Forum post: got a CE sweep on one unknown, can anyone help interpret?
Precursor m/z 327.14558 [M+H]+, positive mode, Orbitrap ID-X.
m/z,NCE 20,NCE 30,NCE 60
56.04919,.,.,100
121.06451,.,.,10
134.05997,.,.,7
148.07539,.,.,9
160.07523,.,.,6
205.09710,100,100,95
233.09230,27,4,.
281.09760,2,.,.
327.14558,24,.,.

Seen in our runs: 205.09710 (C11H13N2O2+) tops the low-energy scan, 56.04919 (C3H6N+) tops the high-energy scan.
fragments: 233.09230 C12H13N2O3+, 205.09710 C11H13N2O2+, 56.04919 C3H6N+
formula: C17H18N4O3
smiles: COc1ccccc1N1CCN(CC(=O)Nc2cccnc2)C1=O
